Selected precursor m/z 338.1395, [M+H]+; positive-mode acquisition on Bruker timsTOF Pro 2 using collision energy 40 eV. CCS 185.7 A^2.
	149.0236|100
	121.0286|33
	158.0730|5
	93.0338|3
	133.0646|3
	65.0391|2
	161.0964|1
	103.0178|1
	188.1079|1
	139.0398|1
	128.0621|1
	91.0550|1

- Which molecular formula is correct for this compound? C20H19NO4
- Annotation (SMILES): c1cc(OC)cc2c1CN(C(=O)c1ccc(C(=O)O)cc1)CC21CC1
- Library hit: 4-({6'-methoxy-2',3'-dihydro-1'H-spiro[cyclopropane-1,4'-isoquinolin]-2'-yl}carbonyl)benzoic acid
